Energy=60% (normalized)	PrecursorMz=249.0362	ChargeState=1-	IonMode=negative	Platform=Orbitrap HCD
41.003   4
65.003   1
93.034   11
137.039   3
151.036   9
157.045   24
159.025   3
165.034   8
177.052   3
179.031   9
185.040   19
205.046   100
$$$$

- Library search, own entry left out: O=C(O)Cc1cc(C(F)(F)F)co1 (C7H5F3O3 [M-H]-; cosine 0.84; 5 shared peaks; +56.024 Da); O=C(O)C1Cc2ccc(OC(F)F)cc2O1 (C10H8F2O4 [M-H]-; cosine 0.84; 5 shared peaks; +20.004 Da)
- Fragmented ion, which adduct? [M-H]-
- Best-fit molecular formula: C13H8F2O3
- Annotate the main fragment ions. 205.046 C12H7F2O-, 185.040 C12H6FO-, 165.034 C12H5O-, 157.045 C11H6F-, 93.034 C6H5O-
- Total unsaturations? 9
- Give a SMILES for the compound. O=C(O)c1cc(-c2ccc(F)cc2F)ccc1O
- Can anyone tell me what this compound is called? diflunisal
